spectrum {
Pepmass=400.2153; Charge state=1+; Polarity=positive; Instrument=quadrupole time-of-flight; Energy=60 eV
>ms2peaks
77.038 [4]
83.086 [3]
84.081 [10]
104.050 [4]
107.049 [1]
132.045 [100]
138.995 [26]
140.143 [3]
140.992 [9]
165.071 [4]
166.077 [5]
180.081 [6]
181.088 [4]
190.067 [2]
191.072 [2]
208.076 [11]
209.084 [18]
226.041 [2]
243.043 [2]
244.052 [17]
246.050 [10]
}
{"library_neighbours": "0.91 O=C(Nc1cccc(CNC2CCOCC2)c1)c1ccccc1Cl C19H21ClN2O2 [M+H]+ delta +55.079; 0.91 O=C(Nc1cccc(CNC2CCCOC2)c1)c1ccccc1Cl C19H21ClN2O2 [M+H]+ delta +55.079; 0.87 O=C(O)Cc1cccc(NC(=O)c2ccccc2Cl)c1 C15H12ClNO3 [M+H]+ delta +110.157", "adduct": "[M+H]+", "neutral_mass": "399.2077", "formula": "C23H30ClN3O", "smiles": "CC1(C)CC(NCc2cccc(NC(=O)c3ccccc3Cl)c2)CC(C)(C)N1", "name": "2-chloro-N-(3-{[(2,2,6,6-tetramethylpiperidin-4-yl)amino]methyl}phenyl)benzamide"}
